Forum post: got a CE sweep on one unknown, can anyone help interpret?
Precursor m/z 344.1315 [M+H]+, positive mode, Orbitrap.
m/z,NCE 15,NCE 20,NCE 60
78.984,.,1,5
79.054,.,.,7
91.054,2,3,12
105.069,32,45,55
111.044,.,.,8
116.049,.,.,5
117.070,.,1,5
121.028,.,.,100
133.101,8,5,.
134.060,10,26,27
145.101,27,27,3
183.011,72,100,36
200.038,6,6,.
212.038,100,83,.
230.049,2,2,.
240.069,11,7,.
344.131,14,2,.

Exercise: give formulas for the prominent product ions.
240.069 C11H14NO3S+, 212.038 C9H10NO3S+, 183.011 C8H7O3S+, 145.101 C11H13+, 134.060 C8H8NO+, 91.054 C7H7+
Q: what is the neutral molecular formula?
C19H21NO3S
What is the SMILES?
CC1(C)CN(C(=O)c2ccc(S(C)(=O)=O)cc2)C1c1ccccc1
